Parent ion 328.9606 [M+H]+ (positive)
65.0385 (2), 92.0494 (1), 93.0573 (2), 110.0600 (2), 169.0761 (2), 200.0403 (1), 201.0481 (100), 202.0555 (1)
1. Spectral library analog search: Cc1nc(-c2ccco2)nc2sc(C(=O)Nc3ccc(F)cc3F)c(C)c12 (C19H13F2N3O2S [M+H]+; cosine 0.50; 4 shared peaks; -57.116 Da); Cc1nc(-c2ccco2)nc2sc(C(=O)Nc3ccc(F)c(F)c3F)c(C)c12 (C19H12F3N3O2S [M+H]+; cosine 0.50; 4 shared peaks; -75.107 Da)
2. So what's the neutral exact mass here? 327.9531
3. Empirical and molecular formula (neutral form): C11H9IN2S
4. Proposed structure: Cc1ccc(Sc2ncccc2I)nc1
5. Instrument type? Orbitrap ID-X
6. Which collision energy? 60% (normalized)
